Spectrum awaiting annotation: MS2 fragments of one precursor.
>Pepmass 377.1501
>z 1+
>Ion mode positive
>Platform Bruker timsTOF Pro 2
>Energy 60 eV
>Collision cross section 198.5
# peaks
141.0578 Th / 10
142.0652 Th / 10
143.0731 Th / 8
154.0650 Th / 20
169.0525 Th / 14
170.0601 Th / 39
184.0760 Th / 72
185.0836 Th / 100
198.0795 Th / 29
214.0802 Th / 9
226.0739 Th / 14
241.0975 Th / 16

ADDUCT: [M+H]+
FORMULA: C22H20N2O4
SMILES: COc1ccc(-c2cncc(C(=O)NCC(C(=O)O)c3ccccc3)c2)cc1
NAME: 3-{[5-(4-methoxyphenyl)pyridin-3-yl]formamido}-2-phenylpropanoic acid
